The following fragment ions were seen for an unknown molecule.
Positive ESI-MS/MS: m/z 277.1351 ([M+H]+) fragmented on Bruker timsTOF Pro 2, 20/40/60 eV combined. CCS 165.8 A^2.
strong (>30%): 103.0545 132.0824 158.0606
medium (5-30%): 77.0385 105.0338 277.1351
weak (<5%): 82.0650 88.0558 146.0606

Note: [M+H]+ assumed; M = 277.1351 - 1.0073 = 276.1278 Da.
Of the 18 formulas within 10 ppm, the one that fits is C15H17FN2O2 (+1.5 ppm, RDBE 8).
Explaining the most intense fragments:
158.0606 C10H8NO+, loss of C5H10FNO
132.0824 C6H11FNO+, loss of C9H7NO
77.0385 C6H5+, loss of C9H13FN2O2; phenyl
Annotation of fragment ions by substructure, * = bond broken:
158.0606 *Cc1ncc(-c2ccccc2)o1
132.0824 *CN1CC(F)CC1CO
77.0385 *c1ccccc1
The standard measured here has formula C15H17FN2O2 and structure OCC1CC(F)CN1Cc1ncc(-c2ccccc2)o1.
